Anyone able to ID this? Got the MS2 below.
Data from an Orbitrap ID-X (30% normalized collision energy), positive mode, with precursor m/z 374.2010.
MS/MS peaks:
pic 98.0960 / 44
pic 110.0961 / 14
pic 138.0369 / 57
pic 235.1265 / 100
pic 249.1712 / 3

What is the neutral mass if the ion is [M+H]+? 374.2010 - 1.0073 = 373.1937 Da.
Note: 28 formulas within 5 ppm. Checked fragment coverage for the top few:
C13H26F3N5O4 +0.1 ppm, 99%
C19H27N5OS +0.2 ppm, 100%
C14H30F2N3O4P -1.3 ppm, 99%
C16H28FN5O2S -2.8 ppm, 100%
C16H25F2N5O3 +3.2 ppm, 100%
Both C19H27N5OS and C16H25F2N5O3 annotate the same product ions, yet the formula is C19H27N5OS (+0.2 ppm, RDBE 9).
Interpretation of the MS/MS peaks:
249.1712 C13H21N4O+, loss of C6H7NS
235.1265 C13H19N2S+, loss of C6H9N3O
138.0369 C7H8NS+, loss of C12H20N4O
110.0961 C7H12N+, loss of C12H16N4OS
98.0960 C6H12N+, loss of C13H16N4OS
Formula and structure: C19H27N5OS; COc1nccnc1N(C)CC1CCN(Cc2nc3c(s2)CCC3)CC1
